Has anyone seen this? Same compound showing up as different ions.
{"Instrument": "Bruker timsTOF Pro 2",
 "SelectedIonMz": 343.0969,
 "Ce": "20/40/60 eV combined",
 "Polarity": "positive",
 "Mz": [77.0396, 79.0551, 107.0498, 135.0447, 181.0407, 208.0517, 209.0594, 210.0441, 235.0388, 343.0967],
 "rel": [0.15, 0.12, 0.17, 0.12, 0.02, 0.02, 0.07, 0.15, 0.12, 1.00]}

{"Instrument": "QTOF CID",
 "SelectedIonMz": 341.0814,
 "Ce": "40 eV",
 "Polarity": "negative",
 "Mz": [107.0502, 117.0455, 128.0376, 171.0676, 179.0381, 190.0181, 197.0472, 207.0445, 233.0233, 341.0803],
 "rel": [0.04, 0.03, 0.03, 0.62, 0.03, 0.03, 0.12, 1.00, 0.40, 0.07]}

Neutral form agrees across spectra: 342.0896 from 343.0969 as [M+H]+; 342.0887 from 341.0814 as [M-H]-.
FORMULA: C17H15ClN4O2
FRAGMENTS: from the [M+H]+ precursor, 235.0388 C10H8ClN4O+, 135.0447 C8H7O2+, 107.0498 C7H7O+, 79.0551 C6H7+, 77.0396 C6H5+
SMILES: Cc1nc(-c2ccc(NC(=O)c3ccoc3C3CC3)cc2Cl)n[nH]1
